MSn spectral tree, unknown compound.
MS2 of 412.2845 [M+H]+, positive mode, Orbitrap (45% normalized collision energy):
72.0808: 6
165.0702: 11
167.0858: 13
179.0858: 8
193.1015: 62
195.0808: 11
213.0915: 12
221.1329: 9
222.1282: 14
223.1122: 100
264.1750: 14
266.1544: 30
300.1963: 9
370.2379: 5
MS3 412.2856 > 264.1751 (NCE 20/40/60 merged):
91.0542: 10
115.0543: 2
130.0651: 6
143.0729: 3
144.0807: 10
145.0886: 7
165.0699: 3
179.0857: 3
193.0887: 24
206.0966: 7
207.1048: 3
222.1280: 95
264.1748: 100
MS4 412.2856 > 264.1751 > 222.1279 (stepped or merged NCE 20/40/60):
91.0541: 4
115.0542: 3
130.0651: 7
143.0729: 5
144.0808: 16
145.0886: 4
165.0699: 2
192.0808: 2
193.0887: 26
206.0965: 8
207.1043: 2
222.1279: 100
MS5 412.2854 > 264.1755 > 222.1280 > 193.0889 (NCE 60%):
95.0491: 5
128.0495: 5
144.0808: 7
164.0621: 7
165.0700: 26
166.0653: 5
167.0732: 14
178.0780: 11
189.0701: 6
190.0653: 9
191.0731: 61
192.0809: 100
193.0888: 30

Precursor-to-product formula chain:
C26H38NO3+ -(C7H16O3)-> C19H22N+ -(C3H6)-> C16H16N+ -(C2H5)-> C14H11N+
1. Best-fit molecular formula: C26H37NO3
2. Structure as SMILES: CC(C)N(CCC(c1ccccc1)c1cc(CO)ccc1OC(=O)C(C)C)C(C)C
3. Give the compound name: Fesoterodine
